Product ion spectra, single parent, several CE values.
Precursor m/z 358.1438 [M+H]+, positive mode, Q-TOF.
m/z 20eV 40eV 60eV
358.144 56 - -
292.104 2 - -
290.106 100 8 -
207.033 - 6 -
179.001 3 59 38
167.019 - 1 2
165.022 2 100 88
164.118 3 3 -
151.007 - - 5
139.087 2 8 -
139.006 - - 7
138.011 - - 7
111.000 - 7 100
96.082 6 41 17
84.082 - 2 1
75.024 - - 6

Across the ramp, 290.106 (C15H17ClN3O+) is the base peak at the low end and 111.000 (C6H4Cl+) at the high end.
Which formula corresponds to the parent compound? C18H20ClN5O. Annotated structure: Clc1cccc(-c2noc(CCN3CCC(n4ccnc4)CC3)n2)c1.
